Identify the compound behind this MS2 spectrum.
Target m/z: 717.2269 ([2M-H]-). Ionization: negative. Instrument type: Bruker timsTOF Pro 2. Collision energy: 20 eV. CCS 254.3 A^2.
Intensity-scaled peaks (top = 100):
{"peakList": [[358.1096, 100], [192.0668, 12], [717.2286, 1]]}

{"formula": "C19H18FNO5", "smiles": "C1CCOc2ccc(C(=O)NCC(C(=O)O)c3ccc(F)cc3)cc2O1"}
